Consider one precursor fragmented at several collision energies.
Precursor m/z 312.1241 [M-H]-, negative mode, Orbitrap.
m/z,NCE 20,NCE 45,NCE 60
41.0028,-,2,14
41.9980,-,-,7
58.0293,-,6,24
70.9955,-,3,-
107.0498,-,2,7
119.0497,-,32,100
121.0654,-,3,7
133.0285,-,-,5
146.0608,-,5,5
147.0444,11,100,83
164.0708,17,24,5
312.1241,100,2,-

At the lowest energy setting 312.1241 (C18H18NO4-) is the base peak; at the highest, 119.0497 (C8H7O-) is.
Fragment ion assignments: 164.0708 C9H10NO2-; 147.0444 C9H7O2-; 119.0497 C8H7O-; 58.0293 C2H4NO-; 41.0028 C2HO-. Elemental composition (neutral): C18H19NO4. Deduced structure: O=C(NCCc1ccc2c(c1)OCO2)c1ccccc1CCO.
